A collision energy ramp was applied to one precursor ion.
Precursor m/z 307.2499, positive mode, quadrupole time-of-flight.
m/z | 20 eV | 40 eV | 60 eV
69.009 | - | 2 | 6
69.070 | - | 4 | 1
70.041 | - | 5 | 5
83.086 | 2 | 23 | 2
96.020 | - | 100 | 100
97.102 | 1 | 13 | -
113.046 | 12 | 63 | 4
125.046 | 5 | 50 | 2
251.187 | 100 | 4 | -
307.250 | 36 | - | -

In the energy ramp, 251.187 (C13H23N4O+) starts as the base peak and 96.020 (C3H2N3O+) ends as it.
Q: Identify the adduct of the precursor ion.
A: [M+H]+
Q: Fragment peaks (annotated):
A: 251.187 C13H23N4O+, 125.046 C4H5N4O+, 97.102 C7H13+, 96.020 C3H2N3O+, 83.086 C6H11+
Q: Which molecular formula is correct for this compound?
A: C17H30N4O
Q: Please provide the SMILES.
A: CCCC1(CCC)CCCN1C(=O)c1ncn(C(C)(C)C)n1
Q: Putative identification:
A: 1-tert-butyl-3-(2,2-dipropylpyrrolidine-1-carbonyl)-1H-1,2,4-triazole
